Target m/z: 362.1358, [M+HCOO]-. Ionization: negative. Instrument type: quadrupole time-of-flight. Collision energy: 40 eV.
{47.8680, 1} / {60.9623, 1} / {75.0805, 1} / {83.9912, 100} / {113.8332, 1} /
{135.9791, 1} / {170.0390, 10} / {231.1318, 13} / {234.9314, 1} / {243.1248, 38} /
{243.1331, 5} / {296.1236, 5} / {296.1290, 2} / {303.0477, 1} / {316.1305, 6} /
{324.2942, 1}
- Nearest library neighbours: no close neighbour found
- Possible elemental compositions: C14H21F2N3OS (+0.8 ppm), C9H25ClN5O3P (-2.4 ppm), C13H26ClF2NOS (-5.0 ppm), C15H22F2NO2P (+6.2 ppm), C10H21F2N3O6 (-7.1 ppm); 41 CHNOPSFCl formulas within 10 ppm
- what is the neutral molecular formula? C14H21F2N3OS
- For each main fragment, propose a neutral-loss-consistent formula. 316.1305 C14H20F2N3OS-; 296.1236 C14H19FN3OS-; 231.1318 C11H17F2N2O-; 170.0390 C6H8N3OS-; 83.9912 C3H2NS-
- Any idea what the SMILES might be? CC(NC(=O)NC(C)C1CCC(F)(F)CC1)c1nccs1
